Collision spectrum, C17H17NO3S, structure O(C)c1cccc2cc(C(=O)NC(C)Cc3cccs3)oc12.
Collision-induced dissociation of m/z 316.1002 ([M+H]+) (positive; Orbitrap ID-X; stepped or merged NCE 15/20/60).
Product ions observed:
[97.0103,100] <C5H5S+>
[125.0416,90] <C7H9S+>
[192.0652,65] <C10H10NO3+>
[218.0810,58] <C12H12NO3+>
[175.0389,55] <C10H7O3+>
[316.0995,14] <C17H18NO3S+>
[119.0488,9] <C8H7O+>
[91.0538,6] <C7H7+>
[121.0645,5] <C8H9O+>
[117.0332,4] <C8H5O+>
[134.0360,4] <C8H6O2+>
[89.0382,3] <C7H5+>
[149.0595,2] <C9H9O2+>
[135.0438,2] <C8H7O2+>
